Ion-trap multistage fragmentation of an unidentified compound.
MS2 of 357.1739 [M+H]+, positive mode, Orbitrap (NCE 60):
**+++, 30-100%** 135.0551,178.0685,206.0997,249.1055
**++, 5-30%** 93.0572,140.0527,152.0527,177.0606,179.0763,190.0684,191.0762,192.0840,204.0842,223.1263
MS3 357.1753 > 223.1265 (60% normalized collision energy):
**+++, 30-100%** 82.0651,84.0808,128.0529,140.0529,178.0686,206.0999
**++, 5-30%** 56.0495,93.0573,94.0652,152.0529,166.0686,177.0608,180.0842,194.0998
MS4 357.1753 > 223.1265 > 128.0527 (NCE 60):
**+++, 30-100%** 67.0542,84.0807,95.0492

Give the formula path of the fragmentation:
C19H25N4OS+ -(C7H6N2O)-> C12H19N2S+
1. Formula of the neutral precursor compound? C19H24N4OS
2. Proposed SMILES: c1cnccc1CNC(=O)N1CCC(c2nc3c(s2)CCCC3)CC1
